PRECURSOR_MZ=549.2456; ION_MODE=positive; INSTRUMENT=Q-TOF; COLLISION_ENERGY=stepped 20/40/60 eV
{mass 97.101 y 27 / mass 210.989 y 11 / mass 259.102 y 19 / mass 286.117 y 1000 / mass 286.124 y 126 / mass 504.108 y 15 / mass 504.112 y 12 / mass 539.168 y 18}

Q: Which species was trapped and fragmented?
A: [2M+Na]+
Q: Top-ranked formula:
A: C13H17N3O3
Q: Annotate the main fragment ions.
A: 286.117 C13H17N3NaO3+
Q: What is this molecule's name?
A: 1-[(5-cyanofuran-2-yl)methyl]-2-(methoxymethyl)pyrrolidine-2-carboxamide
Q: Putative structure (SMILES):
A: COCC1(C(N)=O)CCCN1Cc1ccc(C#N)o1
